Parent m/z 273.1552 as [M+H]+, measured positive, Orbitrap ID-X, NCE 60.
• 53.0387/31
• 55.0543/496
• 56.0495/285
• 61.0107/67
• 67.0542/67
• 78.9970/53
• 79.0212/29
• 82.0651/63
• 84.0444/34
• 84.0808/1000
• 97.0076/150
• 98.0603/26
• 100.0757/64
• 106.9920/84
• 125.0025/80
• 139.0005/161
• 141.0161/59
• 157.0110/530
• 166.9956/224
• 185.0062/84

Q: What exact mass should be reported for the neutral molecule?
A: 272.1485
Q: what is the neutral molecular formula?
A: C11H20N4O4
Q: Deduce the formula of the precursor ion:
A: C11H21N4O4+
Q: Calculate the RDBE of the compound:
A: 4
Q: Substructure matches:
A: carboxylic acid, primary amine, carbamate
Q: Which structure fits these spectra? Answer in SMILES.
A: CC1(CCOC(=O)NCCCCC(N)C(=O)O)N=N1
